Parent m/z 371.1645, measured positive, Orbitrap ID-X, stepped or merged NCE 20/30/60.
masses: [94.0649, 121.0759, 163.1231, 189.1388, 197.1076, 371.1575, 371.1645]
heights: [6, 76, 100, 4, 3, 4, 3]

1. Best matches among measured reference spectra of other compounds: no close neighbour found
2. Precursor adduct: [M+H]+
3. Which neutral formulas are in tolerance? C10H26N8O3S2 (+0.8 ppm), C25H22O3 (+0.9 ppm), C20H23ClN4O (+3.2 ppm), C17H26F4O2S (-4.7 ppm); 44 CHNOPSFCl formulas within 5 ppm
4. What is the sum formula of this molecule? C20H23ClN4O
5. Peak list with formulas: 163.1231 C10H15N2+; 121.0759 C7H9N2+; 94.0649 C6H8N+
6. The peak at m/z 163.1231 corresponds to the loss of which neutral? C10H9ClN2O
7. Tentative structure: CC(C)n1cc2c(n1)C(NC(=O)Cc1c[nH]c3cccc(Cl)c13)CCC2
